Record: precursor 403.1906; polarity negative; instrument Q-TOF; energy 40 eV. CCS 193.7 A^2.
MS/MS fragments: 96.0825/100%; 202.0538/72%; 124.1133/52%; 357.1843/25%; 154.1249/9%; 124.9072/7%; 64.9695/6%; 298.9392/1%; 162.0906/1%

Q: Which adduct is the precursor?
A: [M+HCOO]-
Q: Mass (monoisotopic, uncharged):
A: 358.1926
Q: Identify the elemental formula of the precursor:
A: C18H31N2O6S-
Q: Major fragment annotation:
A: 202.0538 C8H12NO3S-, 124.1133 C8H14N-, 96.0825 C6H10N-
Q: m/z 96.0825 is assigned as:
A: C6H10N-
Q: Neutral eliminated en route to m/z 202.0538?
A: C10H19NO3
Q: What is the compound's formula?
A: C17H30N2O4S
Q: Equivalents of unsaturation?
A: 4
Q: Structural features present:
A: urea
Q: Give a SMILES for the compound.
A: C1CC(CCNC(=O)N2CCOCC(C3CCC3)C2)CCS1(=O)=O
